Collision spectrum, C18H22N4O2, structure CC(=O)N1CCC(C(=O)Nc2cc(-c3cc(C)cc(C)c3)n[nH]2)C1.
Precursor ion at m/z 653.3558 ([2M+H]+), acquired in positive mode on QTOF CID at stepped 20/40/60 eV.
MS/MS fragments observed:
m/z: 188.1178,189.1254,268.1477,309.1715,327.1824
Abund: 24,4,2,3,100
annotation: C11H14N3+,-,-,C18H21N4O+,C18H23N4O2+
CCS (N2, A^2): 267.0
